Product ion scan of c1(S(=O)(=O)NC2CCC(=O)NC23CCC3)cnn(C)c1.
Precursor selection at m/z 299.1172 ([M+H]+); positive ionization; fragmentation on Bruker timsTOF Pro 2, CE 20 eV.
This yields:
MZ	Abundance	ion
82.065	0.04	C5H8N+
84.081	0.03	C5H10N+
93.070	0.03	C7H9+
94.066	0.07	C6H8N+
95.086	0.05	C7H11+
96.081	0.04	C6H10N+
110.097	0.06	C7H12N+
120.081	0.05	C8H10N+
121.065	0.05	C8H9O+
136.076	0.06	C8H10NO+
137.108	0.09	C8H13N2+
138.092	1.00	C8H12NO+
145.008	0.39	C4H5N2O2S+
154.110	0.03	C8H14N2O+
282.090	0.21	C12H16N3O3S+
299.117	0.34	C12H19N4O3S+
